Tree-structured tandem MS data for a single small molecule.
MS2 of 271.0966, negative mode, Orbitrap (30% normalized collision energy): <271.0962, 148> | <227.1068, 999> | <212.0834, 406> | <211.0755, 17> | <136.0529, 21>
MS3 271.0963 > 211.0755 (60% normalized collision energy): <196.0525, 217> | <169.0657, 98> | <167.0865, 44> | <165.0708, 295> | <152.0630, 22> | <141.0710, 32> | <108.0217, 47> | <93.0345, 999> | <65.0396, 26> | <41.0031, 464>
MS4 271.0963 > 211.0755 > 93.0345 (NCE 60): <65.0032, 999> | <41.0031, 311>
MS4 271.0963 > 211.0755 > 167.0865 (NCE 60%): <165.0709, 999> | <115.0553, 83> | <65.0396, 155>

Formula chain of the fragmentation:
C16H15O4- -(C2H4O2)-> C14H11O2- -(C8H6O)-> C6H5O-
C16H15O4- -(C2H4O2)-> C14H11O2- -(CO2)-> C13H11-
Adduct	[M-H]-
Formula	C16H16O4
Smiles	c1(C(=O)O)c(O)cc(OC)cc1CCc1ccccc1
